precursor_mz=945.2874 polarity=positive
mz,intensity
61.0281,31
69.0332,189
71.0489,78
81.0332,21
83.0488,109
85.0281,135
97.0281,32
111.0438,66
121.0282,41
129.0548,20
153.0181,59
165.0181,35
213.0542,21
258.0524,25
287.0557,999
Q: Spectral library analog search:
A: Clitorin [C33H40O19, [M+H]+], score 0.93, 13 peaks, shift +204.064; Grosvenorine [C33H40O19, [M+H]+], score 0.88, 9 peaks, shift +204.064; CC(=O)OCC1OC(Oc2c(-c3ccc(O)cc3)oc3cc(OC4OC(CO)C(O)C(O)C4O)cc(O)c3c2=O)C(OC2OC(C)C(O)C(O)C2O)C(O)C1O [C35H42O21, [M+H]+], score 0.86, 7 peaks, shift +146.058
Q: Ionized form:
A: [M+H]+
Q: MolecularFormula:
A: C41H52O25
Q: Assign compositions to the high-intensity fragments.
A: 153.0181 C7H5O4+, 121.0282 C7H5O2+, 111.0438 C6H7O2+, 97.0281 C5H5O2+, 85.0281 C4H5O2+, 83.0488 C5H7O+, 71.0489 C4H7O+, 69.0332 C4H5O+
Q: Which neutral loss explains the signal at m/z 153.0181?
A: C34H48O21
Q: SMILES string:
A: CC(=O)OC1C(C)OC(OC2C(Oc3c(-c4ccc(O)cc4)oc4cc(OC5OC(CO)C(O)C(O)C5O)cc(O)c4c3=O)OC(COC3OC(C)C(O)C(O)C3O)C(O)C2O)C(O)C1O
Q: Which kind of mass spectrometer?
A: Orbitrap ID-X
Q: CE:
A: NCE 60%
